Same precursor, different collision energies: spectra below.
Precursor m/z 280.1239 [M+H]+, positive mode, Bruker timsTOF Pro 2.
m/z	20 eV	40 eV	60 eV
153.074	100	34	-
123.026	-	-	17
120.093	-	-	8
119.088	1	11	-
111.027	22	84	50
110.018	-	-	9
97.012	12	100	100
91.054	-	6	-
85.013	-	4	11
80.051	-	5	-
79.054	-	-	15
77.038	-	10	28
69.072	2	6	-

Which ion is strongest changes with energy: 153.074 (C9H13S+) at the low end, 97.012 (C5H5S+) at the high end.
{"fragments": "153.074 C9H13S+, 97.012 C5H5S+", "formula": "C12H17N5OS", "smiles": "CC(C)(C)C(NC(=O)Cn1cnnn1)c1cccs1"}
